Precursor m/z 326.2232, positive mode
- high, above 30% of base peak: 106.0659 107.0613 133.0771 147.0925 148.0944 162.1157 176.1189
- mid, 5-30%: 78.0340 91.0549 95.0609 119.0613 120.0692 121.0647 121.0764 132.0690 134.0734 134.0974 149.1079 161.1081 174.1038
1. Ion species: [M+H]+
2. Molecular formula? C20H27N3O
3. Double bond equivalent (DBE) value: 9
4. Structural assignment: c1nc(N2CCCC2)ccc1CNC(CC)(CO)c1ccccc1
5. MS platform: Bruker timsTOF Pro 2
6. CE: 60 eV
7. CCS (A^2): 184.2
